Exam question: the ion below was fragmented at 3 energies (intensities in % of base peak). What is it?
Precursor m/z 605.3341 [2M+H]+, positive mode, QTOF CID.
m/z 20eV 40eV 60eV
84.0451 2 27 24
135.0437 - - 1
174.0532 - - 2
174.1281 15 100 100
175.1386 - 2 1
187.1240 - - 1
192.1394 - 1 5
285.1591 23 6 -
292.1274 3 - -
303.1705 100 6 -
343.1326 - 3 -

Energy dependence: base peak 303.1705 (C17H23N2O3+) at low CE -> 174.1281 (C12H16N+) at high CE.
Give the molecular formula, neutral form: C17H22N2O3. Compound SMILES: c1(CO)ccccc1C1CCN(C(=O)C2CCC(=O)N2)CC1.
